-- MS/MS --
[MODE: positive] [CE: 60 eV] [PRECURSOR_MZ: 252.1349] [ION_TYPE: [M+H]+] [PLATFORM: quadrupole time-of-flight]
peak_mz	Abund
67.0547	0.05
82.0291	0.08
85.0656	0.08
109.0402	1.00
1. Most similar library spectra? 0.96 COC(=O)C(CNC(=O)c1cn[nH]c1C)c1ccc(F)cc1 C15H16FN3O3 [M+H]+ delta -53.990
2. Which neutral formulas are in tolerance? C12H17N3O3 (+2.5 ppm), C11H22ClNO3 (-4.8 ppm), C10H14FN7 (-7.4 ppm); 9 CHNOPSFCl formulas within 10 ppm
3. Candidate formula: C12H17N3O3
4. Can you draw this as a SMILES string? Cc1[nH]ncc1C(=O)NC(CC(=O)OC)C1CC1
